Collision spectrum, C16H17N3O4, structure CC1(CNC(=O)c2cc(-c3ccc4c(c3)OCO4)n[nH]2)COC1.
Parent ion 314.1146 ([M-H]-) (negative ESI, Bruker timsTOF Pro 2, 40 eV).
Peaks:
strong (>30%): 187.0521 [C10H7N2O2-] 159.0565 [C9H7N2O-] 157.0410 [C9H5N2O-] 118.0302
medium (5-30%): 284.1042 [C15H14N3O3-] 256.1092 [C14H14N3O2-] 255.1013 146.0246 131.0509 130.0428 [C7H4N3-] 129.0458 [C8H5N2-] 116.0142
CCS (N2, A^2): 182.9
